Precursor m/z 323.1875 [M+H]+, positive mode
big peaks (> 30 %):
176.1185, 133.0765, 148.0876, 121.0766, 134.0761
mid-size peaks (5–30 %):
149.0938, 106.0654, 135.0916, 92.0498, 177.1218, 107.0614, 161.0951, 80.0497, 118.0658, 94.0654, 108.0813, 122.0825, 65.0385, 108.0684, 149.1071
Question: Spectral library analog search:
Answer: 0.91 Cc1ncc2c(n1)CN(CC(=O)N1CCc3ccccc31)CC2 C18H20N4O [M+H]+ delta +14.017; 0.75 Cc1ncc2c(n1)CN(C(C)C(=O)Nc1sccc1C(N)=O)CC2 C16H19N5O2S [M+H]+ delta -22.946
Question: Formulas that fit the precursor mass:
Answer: C19H22N4O (+2.7 ppm), C15H30O5S (-3.6 ppm), C12H19FN10 (+7.5 ppm); 24 CHNOPSFCl formulas within 10 ppm
Question: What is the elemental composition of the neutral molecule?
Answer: C19H22N4O
Question: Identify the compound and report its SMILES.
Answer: Cc1ncc2c(n1)CN(C(C)C(=O)N1CCc3ccccc31)CC2
Question: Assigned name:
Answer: 1-(2,3-dihydro-1H-indol-1-yl)-2-{2-methyl-5H,6H,7H,8H-pyrido[3,4-d]pyrimidin-7-yl}propan-1-one
Question: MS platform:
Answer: Bruker timsTOF Pro 2
Question: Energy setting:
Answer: 60 eV
Question: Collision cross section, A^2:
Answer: 181.8
